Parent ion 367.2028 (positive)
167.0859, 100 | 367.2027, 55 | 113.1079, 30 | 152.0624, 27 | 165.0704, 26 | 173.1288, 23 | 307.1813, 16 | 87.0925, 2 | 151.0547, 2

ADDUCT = [M+H]+
FORMULA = C22H26N2O3
GROUPS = carboxylic acid, amide, tertiary amine, benzene ring, piperazine
SMILES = CC(CC(=O)O)N1CCN(C(=O)C(c2ccccc2)c2ccccc2)CC1
INSTRUMENT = Bruker timsTOF Pro 2
COLLISION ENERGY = stepped 20/40/60 eV
